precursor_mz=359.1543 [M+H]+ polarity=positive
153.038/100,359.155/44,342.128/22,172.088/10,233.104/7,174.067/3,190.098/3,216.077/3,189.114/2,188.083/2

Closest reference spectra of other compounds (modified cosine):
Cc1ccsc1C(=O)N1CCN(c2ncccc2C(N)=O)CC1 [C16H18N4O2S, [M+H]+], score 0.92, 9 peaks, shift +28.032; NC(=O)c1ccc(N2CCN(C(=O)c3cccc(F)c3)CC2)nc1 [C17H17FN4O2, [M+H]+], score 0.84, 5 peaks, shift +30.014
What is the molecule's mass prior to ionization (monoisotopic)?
358.1463
State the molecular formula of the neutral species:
C18H22N4O2S
What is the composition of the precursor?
C18H23N4O2S+
Annotate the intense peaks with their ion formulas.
342.128 C18H20N3O2S+; 233.104 C11H13N4O2+; 174.067 C9H8N3O+; 172.088 C10H10N3+; 153.038 C8H9OS+
Suggested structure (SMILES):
CCc1sc(C(=O)N2CCN(c3ncccc3C(N)=O)CC2)cc1C
Which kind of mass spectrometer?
Bruker timsTOF Pro 2
CE:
20 eV
Collision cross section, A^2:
191.7
